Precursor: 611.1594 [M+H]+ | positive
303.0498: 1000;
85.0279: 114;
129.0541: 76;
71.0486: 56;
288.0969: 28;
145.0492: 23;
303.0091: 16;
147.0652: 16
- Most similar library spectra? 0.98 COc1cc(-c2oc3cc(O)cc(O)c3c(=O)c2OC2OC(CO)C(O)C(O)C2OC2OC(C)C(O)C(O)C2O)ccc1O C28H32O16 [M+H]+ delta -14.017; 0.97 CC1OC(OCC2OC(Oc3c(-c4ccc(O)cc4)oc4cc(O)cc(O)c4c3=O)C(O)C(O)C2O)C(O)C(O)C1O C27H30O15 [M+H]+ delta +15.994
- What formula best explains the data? C27H30O16
- Class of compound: Flavonoids / Flavonoid glycosides
- Connectivity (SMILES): CC1OC(OCC2OC(Oc3c(-c4ccc(O)c(O)c4)oc4cc(O)cc(O)c4c3=O)C(O)C(O)C2O)C(O)C(O)C1O
- Which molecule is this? RUTIN
- Instrument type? Orbitrap ID-X
- CE: NCE 20
